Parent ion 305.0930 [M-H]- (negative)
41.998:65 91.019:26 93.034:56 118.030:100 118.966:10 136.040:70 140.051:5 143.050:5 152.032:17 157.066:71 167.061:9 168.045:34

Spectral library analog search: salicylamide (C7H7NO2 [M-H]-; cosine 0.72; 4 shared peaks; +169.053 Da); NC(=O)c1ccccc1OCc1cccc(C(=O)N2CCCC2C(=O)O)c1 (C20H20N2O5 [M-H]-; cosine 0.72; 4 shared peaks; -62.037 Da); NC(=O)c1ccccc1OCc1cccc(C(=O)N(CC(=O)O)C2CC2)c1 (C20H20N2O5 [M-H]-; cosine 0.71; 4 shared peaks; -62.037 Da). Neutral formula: C18H14N2O3. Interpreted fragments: 136.040 C7H6NO2-; 118.030 C7H4NO-; 41.998 CNO-. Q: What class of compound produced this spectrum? Benzenoids > Naphthalenes > Naphthols and derivatives. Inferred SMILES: c1cc2ccccc2c(C=NNC(=O)c2ccccc2O)c1O. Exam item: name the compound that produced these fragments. HNASH. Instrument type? Orbitrap ID-X. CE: NCE 60.
